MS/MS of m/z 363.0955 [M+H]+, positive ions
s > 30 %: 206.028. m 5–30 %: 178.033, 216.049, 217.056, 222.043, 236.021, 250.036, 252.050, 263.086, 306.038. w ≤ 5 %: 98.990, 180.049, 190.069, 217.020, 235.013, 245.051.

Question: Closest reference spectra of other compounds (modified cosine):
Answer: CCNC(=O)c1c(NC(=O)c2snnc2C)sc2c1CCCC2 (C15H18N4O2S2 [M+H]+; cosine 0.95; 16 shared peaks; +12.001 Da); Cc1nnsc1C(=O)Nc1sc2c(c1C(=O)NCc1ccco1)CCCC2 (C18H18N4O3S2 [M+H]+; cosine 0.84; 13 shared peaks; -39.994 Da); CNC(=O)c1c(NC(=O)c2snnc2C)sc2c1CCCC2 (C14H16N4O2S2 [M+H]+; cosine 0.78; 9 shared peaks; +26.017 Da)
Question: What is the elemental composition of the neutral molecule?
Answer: C16H18N4O2S2
Question: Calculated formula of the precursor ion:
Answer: C16H19N4O2S2+
Question: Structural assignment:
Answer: C=CCNC(=O)c1c(NC(=O)c2snnc2C)sc2c1CCCC2
Question: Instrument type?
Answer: Bruker timsTOF Pro 2
Question: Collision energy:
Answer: 40 eV
Question: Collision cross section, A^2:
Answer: 188.3
